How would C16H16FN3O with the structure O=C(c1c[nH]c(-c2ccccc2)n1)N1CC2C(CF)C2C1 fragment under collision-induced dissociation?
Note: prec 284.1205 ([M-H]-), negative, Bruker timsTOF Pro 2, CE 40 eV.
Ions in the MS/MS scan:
30-100%: 143.0614 [C9H7N2-], 142.0538 [C9H6N2-] | 5-30%: 284.1203 [C16H15FN3O-], 238.0988 [C14H12N3O-], 264.1139 [C16H14N3O-] | 0-5%: 94.0662 [C6H8N-], 170.0493 [C10H6N2O-], 168.0564 [C10H6N3-], 246.1056
